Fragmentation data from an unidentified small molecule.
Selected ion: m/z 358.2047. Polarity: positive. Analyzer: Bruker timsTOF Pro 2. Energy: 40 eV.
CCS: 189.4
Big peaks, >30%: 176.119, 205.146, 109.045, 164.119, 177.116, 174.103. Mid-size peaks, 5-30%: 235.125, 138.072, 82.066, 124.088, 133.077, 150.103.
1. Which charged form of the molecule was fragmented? [M+H]+
2. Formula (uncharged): C19H24FN5O
3. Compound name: 2-{2-[6-(dimethylamino)pyridazin-3-yl]pyrrolidin-1-yl}-N-[(2-fluorophenyl)methyl]acetamide
4. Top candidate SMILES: Fc1ccccc1CNC(=O)CN1CCCC1c1ccc(N(C)C)nn1
